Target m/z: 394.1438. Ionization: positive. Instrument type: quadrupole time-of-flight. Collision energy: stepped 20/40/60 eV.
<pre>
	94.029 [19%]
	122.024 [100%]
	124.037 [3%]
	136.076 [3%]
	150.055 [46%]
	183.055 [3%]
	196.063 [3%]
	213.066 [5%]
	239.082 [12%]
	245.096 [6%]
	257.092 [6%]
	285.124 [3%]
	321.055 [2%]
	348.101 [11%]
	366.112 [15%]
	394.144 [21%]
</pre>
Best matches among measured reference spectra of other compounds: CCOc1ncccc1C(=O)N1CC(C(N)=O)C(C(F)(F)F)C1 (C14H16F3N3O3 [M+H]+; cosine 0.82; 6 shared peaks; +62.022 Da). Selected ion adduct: [M+H]+. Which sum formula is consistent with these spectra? C18H23N3O5S. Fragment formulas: 150.055 C8H8NO2+; 122.024 C6H4NO2+; 94.029 C5H4NO+. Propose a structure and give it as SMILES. CCOc1ccc(NC(=O)c2cccnc2OCC)cc1S(=O)(=O)N(C)C.
